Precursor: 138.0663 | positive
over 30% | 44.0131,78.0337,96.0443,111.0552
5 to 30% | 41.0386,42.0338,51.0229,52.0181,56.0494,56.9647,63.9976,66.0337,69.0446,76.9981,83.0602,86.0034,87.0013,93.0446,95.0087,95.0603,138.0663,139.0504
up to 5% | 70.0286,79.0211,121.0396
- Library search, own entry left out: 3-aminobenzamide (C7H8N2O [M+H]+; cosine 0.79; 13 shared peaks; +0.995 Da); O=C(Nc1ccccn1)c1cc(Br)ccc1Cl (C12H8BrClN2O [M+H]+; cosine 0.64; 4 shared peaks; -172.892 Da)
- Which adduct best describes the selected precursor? [M+H]+
- State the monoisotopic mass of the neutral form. 137.0589
- Molecular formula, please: C6H7N3O
- Compound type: Pyridines and derivatives / Pyridinecarboxylic acids and derivatives
- Substructure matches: amide, pyridine
- Annotated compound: 6-aminonicotinamide
- SMILES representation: c1(N)ccc(C(N)=O)cn1
- Which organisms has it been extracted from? Escherichia coli
- Instrument: Orbitrap ID-X
- Which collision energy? NCE 60%
